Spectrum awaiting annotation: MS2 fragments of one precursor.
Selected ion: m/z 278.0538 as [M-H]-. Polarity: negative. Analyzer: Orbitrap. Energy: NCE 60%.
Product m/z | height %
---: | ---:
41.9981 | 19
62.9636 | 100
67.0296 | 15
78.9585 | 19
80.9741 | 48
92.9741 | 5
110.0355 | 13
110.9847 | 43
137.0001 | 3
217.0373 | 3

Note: [M-H]- assumed; M = 278.0538 + 1.0073 = 279.0611 Da.
Formula: C8H14N3O6P, -3.4 ppm, RDBE 4 (one of 20 candidates at 5 ppm).
Diagnostic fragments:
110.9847 CH4O4P-, loss of C7H9N3O2
80.9741 H2O3P-, loss of C8H11N3O3
78.9585 O3P-, loss of C8H13N3O3; metaphosphate
62.9636 O2P-, loss of C8H13N3O4
41.9981 CNO-, loss of C7H13N2O5P; cyanate
Parts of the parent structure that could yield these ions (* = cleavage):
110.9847 *OCP(=O)(O)O
80.9741 *P(=O)(O)O
78.9585 *P(=O)(O)O
Compound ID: Cidofovir; molecular formula C8H14N3O6P; SMILES Nc1ccn(CC(CO)OCP(=O)(O)O)c(=O)n1
Chemical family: Pyrimidines and pyrimidine derivatives
